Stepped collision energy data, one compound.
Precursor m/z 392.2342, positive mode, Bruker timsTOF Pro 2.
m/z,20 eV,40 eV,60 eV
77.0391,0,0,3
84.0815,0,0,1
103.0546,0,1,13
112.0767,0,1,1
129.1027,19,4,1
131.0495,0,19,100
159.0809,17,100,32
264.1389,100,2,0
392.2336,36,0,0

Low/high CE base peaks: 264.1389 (C18H18NO+) / 131.0495 (C9H7O+).
- What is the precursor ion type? [M+H]+
- Which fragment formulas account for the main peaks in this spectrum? 264.1389 C18H18NO+, 159.0809 C11H11O+, 131.0495 C9H7O+, 129.1027 C6H13N2O+, 103.0546 C8H7+
- Elemental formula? C24H29N3O2
- Give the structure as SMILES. NC(=O)C1CCCN(Cc2ccc(NC(=O)c3ccc(C4CCC4)cc3)cc2)C1
